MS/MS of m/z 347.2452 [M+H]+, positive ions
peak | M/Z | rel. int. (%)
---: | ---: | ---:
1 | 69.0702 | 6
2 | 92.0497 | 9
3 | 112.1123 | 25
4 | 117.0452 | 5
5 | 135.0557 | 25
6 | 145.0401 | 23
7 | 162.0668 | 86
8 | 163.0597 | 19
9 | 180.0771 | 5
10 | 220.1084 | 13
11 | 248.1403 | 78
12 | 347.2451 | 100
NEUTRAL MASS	346.2369
FORMULA	C19H30N4O2
FRAGMENTS	248.1403 C13H18N3O2+, 162.0668 C8H8N3O+, 135.0557 C7H7N2O+
NAME	N2-[4-(azepan-1-yl)-2-methylbutan-2-yl]-4-methylpyridine-2,5-dicarboxamide
SMILES	Cc1cc(C(=O)NC(C)(C)CCN2CCCCCC2)ncc1C(N)=O
INSTRUMENT	Bruker timsTOF Pro 2
COLLISION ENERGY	stepped 20/40/60 eV
CCS	190.7
